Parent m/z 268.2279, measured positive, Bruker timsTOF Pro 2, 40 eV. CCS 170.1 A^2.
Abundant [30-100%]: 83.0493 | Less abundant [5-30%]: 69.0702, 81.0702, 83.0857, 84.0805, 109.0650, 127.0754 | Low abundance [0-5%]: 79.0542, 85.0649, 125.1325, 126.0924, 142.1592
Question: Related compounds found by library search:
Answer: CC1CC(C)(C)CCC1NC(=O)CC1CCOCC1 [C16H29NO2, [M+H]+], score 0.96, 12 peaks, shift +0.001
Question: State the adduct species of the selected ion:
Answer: [M+H]+
Question: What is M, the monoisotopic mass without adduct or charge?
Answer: 267.2198
Question: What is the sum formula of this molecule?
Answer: C16H29NO2
Question: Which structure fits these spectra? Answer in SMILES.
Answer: CC(CC1CCCCC1)NC(=O)CC1CCOCC1
